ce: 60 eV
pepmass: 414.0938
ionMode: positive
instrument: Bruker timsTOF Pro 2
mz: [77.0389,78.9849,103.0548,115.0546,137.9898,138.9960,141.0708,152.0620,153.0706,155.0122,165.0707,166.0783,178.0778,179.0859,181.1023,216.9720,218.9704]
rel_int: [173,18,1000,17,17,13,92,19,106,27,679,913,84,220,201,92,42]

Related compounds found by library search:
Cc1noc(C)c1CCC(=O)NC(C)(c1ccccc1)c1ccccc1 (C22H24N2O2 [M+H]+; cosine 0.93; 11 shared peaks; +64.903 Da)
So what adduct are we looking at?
[M+H]+
Which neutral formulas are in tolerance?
C9H19ClF3N7O4S (+1.3 ppm), C20H16F5NOS (-1.8 ppm), C22H20ClNO3S (+3.1 ppm), C13H26Cl2FNO6S (+5.6 ppm), C22H17F2NO3S (-7.7 ppm); 220 CHNOPSFCl formulas within 10 ppm
Which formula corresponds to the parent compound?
C22H20ClNO3S
MS2 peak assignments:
216.9720 C8H6ClO3S+, 181.1023 C14H13+, 179.0859 C14H11+, 178.0778 C14H10+, 103.0548 C8H7+, 77.0389 C6H5+
Structural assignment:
CS(=O)(=O)c1ccc(Cl)c(C(=O)NC(Cc2ccccc2)c2ccccc2)c1
